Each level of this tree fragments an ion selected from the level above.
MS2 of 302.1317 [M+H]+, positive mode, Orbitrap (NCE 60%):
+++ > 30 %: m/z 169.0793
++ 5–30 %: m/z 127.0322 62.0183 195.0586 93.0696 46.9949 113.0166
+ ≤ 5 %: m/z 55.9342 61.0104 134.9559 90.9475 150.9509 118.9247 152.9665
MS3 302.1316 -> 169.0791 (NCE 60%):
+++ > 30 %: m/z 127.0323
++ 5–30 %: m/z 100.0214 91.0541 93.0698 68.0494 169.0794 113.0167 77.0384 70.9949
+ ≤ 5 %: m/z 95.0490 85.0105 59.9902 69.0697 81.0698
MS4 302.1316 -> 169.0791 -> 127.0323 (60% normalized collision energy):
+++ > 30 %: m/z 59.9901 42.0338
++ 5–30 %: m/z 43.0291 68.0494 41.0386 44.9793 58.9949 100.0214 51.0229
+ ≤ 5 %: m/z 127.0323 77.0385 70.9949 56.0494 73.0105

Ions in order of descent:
C16H20N3OS+ -(C8H7NO)-> C8H13N2S+ -(C3H6)-> C5H7N2S+
What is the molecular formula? C16H19N3OS
Give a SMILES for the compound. Cc1ccc(NC(=O)Nc2nc3c(s2)CC(C)CC3)cc1
